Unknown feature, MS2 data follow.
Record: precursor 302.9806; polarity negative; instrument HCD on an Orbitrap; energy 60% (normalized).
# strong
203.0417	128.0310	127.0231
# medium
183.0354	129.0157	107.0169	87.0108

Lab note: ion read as [M-H]-, so M = 302.9806 + 1.0073 = 303.9879 Da.
Within 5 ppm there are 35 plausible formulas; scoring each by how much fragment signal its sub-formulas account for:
C6H8Cl2F2N6S +0.8 ppm, 80%
C10H7F2N2O3PS -1.4 ppm, 76%
C11H7ClF2N2O2S -2.0 ppm, 100%
C11H7ClF2N2O2S accounts for the largest share of fragment intensity and is selected (-2.0 ppm, RDBE 8).
Major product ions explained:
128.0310 C6H4F2N-, loss of C5H2ClNO2S
127.0231 C6H3F2N-, loss of C5H3ClNO2S
107.0169 C6H2FN-, loss of C5H4ClFNO2S
87.0108 C6HN-, loss of C5H5ClF2NO2S
Explained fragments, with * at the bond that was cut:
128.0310 *Nc1ccc(F)c(F)c1
127.0231 *Nc1ccc(F)c(F)c1
Formula C11H7ClF2N2O2S - structure O=S(=O)(Nc1ccc(F)c(F)c1)c1cccnc1Cl.
